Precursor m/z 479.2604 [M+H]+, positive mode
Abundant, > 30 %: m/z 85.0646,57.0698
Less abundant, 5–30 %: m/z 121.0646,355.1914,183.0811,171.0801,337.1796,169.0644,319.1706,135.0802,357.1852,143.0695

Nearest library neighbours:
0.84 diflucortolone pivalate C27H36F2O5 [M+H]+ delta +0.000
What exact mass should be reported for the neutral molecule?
478.2531
MolecularFormula:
C27H36F2O5
Assign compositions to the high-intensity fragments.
121.0646 C8H9O+, 85.0646 C5H9O+, 57.0698 C4H9+
Informative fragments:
57.0698 = butyl cation
Class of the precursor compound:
Steroids and steroid derivatives / Pregnane steroids
Substructure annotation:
ester; ketone; alcohol; steroid-type tetracycle
Any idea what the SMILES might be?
CCCCC(=O)OCC(=O)C1C(C)CC2C3CC(F)C4=CC(=O)C=CC4(C)C3(F)C(O)CC21C
What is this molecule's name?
diflucortolone valerate
Instrument:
Orbitrap ID-X
Which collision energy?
20% (normalized)
